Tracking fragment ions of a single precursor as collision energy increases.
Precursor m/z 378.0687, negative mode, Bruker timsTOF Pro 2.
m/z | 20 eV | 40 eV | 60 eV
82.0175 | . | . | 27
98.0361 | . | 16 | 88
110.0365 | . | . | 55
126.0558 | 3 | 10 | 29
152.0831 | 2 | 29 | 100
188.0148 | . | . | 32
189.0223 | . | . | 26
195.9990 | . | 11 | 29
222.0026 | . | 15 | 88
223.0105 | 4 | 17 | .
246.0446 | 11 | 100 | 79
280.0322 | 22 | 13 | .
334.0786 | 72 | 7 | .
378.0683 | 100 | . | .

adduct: [M-H]-
formula: C17H18ClN3O3S
name: 1-({[4-(4-chlorophenyl)-5-methyl-1,3-thiazol-2-yl]carbamoyl}methyl)pyrrolidine-3-carboxylic acid
smiles: Cc1sc(NC(=O)CN2CCC(C(=O)O)C2)nc1-c1ccc(Cl)cc1
